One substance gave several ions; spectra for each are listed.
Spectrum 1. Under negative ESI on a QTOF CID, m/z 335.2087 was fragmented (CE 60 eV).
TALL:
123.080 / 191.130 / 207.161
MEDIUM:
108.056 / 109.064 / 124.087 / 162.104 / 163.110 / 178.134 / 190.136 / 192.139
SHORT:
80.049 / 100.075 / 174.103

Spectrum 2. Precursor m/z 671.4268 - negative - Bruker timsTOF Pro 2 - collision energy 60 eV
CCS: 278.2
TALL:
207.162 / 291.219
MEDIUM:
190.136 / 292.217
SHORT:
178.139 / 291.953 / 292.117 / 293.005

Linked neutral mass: 336.2160 from 335.2087 as [M-H]-, 336.2170 from 671.4268 as [2M-H]-
FORMULA	C17H28N4O3
FRAGMENTS	from the [2M-H]- precursor, 291.219 C16H27N4O-, 207.162 C11H19N4-, 190.136 C11H16N3-
SMILES	CC(C)c1nc(CC2CCN(C(=O)C(C(=O)O)C(C)C)CC2)n[nH]1
NAME	3-methyl-2-(4-{[5-(propan-2-yl)-1H-1,2,4-triazol-3-yl]methyl}piperidine-1-carbonyl)butanoic acid
